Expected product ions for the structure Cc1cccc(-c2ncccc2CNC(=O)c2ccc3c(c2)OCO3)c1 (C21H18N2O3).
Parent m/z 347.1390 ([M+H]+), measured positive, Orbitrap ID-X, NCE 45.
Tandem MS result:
149.023, 45 [C8H5O3+] / 167.073, 20 [C12H9N+] / 170.096, 4 [C12H12N+] / 182.096, 100 [C13H12N+] / 347.139, 6 [C21H19N2O3+]
